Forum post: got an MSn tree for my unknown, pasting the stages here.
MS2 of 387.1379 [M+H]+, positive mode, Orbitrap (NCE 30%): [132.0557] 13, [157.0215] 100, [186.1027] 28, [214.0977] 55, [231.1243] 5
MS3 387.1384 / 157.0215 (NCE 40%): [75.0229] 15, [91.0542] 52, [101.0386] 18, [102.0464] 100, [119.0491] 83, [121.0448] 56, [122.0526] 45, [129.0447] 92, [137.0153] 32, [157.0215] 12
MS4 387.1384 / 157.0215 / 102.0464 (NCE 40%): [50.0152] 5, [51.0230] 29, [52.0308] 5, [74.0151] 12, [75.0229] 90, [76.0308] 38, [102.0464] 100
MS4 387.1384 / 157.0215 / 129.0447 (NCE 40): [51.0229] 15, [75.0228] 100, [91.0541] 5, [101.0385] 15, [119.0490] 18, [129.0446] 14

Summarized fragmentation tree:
C20H21ClFN4O+, minus C12H14N4O gives C8H7ClF+, minus ClFH gives C8H6+
1. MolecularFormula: C20H20ClFN4O
2. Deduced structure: CC(NC(=O)C1CCN(c2ccc(C#N)cn2)CC1)c1ccc(Cl)c(F)c1
